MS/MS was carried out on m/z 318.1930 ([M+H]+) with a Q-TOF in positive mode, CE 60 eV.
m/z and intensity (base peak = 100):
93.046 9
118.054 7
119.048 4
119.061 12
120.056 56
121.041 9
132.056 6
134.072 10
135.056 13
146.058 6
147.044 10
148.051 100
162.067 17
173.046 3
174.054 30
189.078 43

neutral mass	317.1852
precursor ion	C16H24N5O2+
fragments	189.078 C9H9N4O+, 162.067 C8H8N3O+, 148.051 C7H6N3O+, 135.056 C7H7N2O+, 134.072 C7H8N3+, 121.041 C6H5N2O+, 120.056 C6H6N3+, 93.046 C5H5N2+
formula	C16H23N5O2
rdbe	8
smiles	c1nn(C)cc1-c1nn(C)cc1C(=O)N1CCOC(C(C)C)C1
name	1,1'-dimethyl-4-[2-(propan-2-yl)morpholine-4-carbonyl]-1H,1'H-3,4'-bipyrazole
